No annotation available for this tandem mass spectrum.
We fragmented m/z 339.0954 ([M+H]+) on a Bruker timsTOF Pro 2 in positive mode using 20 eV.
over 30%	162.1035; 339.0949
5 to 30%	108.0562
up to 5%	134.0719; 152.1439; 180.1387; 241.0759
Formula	C14H18N4O2S2
Smiles	Cc1ccc(S(=O)(=O)NC2CCN(c3ncccn3)CC2)s1
